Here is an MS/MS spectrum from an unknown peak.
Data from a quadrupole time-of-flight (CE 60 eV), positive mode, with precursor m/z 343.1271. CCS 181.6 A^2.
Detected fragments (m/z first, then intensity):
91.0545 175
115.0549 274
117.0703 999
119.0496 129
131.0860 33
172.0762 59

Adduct [M+H]+ -> M = 343.1271 - 1.0073 = 342.1198 Da
78 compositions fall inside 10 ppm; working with C16H17F3N2O3 (+2.0 ppm; RDBE 8).
The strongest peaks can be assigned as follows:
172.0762 C11H10NO+, loss of C5H8F3NO2
91.0545 C7H7+, loss of C9H11F3N2O3
Rough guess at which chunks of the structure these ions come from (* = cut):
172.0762 *Cc1ncc(-c2ccc(C)cc2)o1
91.0545 *c1ccc(C)cc1
What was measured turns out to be Cc1ccc(-c2cnc(CCC(=O)NCC(O)C(F)(F)F)o2)cc1, i.e. C16H17F3N2O3.
A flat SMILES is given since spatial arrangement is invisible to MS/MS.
